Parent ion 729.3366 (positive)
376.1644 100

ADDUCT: [2M+Na]+
FORMULA: C20H23N3O3
INSTRUMENT: Bruker timsTOF Pro 2
COLLISION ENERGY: 20 eV
CCS: 263.8
